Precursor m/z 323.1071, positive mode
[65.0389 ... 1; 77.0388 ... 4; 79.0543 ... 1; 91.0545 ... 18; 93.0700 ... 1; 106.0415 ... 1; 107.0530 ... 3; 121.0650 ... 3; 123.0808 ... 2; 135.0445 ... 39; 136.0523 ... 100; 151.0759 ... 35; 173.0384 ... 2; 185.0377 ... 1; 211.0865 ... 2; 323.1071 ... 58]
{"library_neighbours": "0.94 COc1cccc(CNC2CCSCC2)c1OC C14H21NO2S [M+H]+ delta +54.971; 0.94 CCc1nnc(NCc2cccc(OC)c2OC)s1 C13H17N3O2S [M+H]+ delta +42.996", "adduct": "[M+H]+", "neutral_mass": "322.0987", "candidate_formulas": "C15H24ClFS2 (+1.9 ppm), C15H18N2O4S (+3.4 ppm), C10H16F2N6O2S (-7.8 ppm), C20H18O2S (-9.1 ppm); 72 CHNOPSFCl formulas within 10 ppm", "formula": "C15H18N2O4S", "fragments": "151.0759 C9H11O2+; 136.0523 C8H8O2+; 135.0445 C8H7O2+", "diagnostic_ions": "91.0545 = benzyl/tropylium; 77.0388 = phenyl", "name": "N-[(2,3-dimethoxyphenyl)methyl]-6-methanesulfonylpyridin-3-amine", "smiles": "COc1cccc(CNc2ccc(S(C)(=O)=O)nc2)c1OC", "instrument": "Bruker timsTOF Pro 2", "collision_energy": "20/40/60 eV combined", "ccs": "176.9"}
